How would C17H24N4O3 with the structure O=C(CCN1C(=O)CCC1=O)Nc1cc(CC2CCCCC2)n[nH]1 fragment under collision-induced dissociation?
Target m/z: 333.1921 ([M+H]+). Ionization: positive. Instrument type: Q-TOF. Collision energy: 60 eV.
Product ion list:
# abundant
216.1501 [C13H18N3+]	180.1502 [C10H18N3+]	84.0559 [C3H6N3+]
# less abundant
133.0637	97.0639	84.0446 [C4H6NO+]	96.0556 [C4H6N3+]	126.0556 [C6H8NO2+]	190.1335 [C11H16N3+]
# low abundance
112.0397 [C5H6NO2+]	98.0607 [C5H8NO+]	98.0719 [C4H8N3+]	100.0390 [C4H6NO2+]	178.1340 [C10H16N3+]	80.0373 [C4H4N2+]
CCS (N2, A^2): 188.9
